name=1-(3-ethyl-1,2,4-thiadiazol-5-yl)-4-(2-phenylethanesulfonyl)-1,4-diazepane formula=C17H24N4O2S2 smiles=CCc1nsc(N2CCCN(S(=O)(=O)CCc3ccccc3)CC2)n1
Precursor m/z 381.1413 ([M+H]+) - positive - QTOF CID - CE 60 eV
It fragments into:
# S, >30%
103.055,105.071
# M, 5-30%
77.040,79.055,115.033,142.044
# W, <5%
156.060
